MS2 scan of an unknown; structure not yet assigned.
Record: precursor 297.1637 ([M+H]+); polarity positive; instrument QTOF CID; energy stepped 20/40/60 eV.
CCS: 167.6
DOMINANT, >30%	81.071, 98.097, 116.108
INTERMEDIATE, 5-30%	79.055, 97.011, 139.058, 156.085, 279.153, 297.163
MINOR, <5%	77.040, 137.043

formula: C15H24N2O2S
groups: alcohol; urea; thiophene
smiles: CC(CNC(=O)NC1CCCCC1O)Cc1cccs1
name: 1-(2-hydroxycyclohexyl)-3-[2-methyl-3-(thiophen-2-yl)propyl]urea
